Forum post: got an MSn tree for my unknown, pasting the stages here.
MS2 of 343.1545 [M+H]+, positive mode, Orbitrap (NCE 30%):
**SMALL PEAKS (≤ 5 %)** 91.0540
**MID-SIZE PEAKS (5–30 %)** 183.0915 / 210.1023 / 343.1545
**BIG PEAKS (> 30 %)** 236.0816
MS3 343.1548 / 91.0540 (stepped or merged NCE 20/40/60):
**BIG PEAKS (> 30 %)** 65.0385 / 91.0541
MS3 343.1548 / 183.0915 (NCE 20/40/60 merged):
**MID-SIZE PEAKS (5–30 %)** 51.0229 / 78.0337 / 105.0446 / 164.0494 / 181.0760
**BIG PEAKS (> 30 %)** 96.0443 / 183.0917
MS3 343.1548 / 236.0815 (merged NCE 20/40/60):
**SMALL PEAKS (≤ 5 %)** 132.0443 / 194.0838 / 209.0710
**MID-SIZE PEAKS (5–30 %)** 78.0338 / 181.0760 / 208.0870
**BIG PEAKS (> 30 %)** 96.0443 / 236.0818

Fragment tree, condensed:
C21H19N4O+, minus C14H12N4O gives C7H7+
C21H19N4O+, minus C7H9N gives C14H10N3O+
FORMULA	C21H18N4O
NAME	1-BENZYL-3-{2-PHENYLIMIDAZO[1,2-A]PYRIDIN-3-YL}UREA
SMILES	O=C(NCc1ccccc1)Nc1c(-c2ccccc2)nc2ccccn12
